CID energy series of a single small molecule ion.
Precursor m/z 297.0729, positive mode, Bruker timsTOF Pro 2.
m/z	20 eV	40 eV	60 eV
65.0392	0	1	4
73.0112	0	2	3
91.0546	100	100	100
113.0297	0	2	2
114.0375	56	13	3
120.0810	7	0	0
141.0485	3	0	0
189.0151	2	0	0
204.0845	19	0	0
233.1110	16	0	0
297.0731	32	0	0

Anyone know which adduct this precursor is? [M+H]+
Key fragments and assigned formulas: 114.0375 C5H8NS+, 91.0546 C7H7+
Formula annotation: C13H16N2O2S2
Identify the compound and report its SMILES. Cc1cnc(CCNS(=O)(=O)Cc2ccccc2)s1
